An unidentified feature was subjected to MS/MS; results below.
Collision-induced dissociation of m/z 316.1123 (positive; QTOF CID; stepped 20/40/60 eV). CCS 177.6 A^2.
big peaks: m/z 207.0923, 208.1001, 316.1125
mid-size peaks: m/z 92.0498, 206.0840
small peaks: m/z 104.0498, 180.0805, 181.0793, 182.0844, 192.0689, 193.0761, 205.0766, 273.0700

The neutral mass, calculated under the [M+H]+ assumption, is 316.1123 - 1.0073 = 315.1050 Da.
My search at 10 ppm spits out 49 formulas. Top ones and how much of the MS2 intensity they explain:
C11H12F3N7O -1.6 ppm, 100%
C16H17N3O2S +2.8 ppm, 100%
C18H18ClNO2 +7.7 ppm, 100%
C17H18NO3P +8.2 ppm, 100%
Coverage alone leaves C16H17N3O2S and C11H12F3N7O tied. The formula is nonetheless C16H17N3O2S (+2.8 ppm, RDBE 10).
How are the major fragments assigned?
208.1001 C14H12N2+, loss of C2H6NO2S
207.0923 C14H11N2+, loss of C2H7NO2S
206.0840 C14H10N2+, loss of C2H8NO2S
Annotated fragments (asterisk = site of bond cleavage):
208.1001 *c1cccc(-c2cn3cccc(C)c3n2)c1
207.0923 *c1cccc(-c2cn3cccc(C)c3n2)c1
206.0840 *c1cccc(-c2cn3cccc(C)c3n2)c1
Formula C16H17N3O2S - structure Cc1cccn2cc(-c3cccc(S(=O)(=O)N(C)C)c3)nc12.
